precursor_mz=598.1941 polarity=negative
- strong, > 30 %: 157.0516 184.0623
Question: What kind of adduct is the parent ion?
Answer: [M+HCOO]-
Question: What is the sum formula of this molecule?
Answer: C26H23F4N9O
Question: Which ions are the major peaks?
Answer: 184.0623 C9H6N5-; 157.0516 C8H5N4-
Question: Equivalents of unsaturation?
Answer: 18
Question: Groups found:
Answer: amide, tertiary amine, nitrile, pyridine, piperidine, pyrazole, pyrimidine
Question: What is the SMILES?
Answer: N#CCC1(n2cc(-c3ncnc4[nH]ccc34)cn2)CN(C2CCN(C(=O)c3ccnc(C(F)(F)F)c3F)CC2)C1
Question: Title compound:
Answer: Itacitinib
Question: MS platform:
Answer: Orbitrap ID-X
Question: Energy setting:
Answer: NCE 60
